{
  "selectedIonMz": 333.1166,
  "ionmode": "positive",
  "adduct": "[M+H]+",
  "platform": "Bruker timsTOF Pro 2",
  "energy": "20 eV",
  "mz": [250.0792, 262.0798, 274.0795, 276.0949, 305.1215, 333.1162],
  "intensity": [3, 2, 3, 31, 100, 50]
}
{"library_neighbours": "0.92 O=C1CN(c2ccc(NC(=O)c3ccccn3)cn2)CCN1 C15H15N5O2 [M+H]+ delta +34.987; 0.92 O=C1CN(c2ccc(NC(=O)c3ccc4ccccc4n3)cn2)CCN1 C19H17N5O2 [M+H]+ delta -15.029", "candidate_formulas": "C16H14F2N4O2 (+2.5 ppm), C12H22F2O6S (-3.6 ppm), C13H18ClF5N2 (+4.4 ppm), C9H19F2N4O5P (+9.7 ppm); 73 CHNOPSFCl formulas within 10 ppm", "formula": "C16H14F2N4O2", "precursor_ion": "C16H15F2N4O2+", "fragments": "305.1215 C15H15F2N4O+, 276.0949 C14H12F2N3O+, 274.0795 C14H10F2N3O+, 250.0792 C12H10F2N3O+", "rdbe": "11", "groups": "amide, lactam, benzene ring, pyridine, piperazine, aryl fluoride", "smiles": "O=C1CN(c2ccc(NC(=O)c3cc(F)ccc3F)cn2)CCN1"}
